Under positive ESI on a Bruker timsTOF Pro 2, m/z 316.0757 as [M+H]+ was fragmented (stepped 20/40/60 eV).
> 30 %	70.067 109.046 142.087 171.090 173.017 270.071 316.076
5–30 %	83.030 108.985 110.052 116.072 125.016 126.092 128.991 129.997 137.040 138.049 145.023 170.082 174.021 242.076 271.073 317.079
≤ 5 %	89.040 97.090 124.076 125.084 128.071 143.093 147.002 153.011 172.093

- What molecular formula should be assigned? C14H15ClFNO4
- Class-specific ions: 109.046 = fluorobenzyl; 70.067 = pyrrolinium (proline/pyrrolidine immonium)
- Notes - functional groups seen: carboxylic acid, amide, benzene ring, pyrrolidine, aryl fluoride, aryl chloride
- Structure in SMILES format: C(C)(Oc1ccc(F)cc1Cl)C(=O)N1CCCC1C(=O)O
